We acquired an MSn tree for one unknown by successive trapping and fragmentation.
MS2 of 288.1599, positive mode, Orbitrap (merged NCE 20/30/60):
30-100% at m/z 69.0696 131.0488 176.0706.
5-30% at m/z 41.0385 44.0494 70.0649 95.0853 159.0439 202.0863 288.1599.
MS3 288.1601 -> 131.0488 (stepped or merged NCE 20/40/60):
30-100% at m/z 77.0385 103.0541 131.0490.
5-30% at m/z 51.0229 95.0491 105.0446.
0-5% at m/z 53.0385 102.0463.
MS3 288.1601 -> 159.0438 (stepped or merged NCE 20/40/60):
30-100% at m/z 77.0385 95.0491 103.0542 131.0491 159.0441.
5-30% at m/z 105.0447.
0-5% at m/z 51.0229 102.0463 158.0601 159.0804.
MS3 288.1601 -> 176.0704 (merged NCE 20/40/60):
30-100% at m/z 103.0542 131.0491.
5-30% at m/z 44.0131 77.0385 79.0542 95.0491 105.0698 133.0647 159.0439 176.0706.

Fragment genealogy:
C17H22NO3+ -(C8H15NO2)-> C9H7O+
C17H22NO3+ -(C7H15NO)-> C10H7O2+
C17H22NO3+ -(C7H12O)-> C10H10NO2+
adduct	[M+H]+
formula	C17H21NO3
smiles	c1oc2ccccc2c1CC(=O)NC1CC(C)OC(C)C1
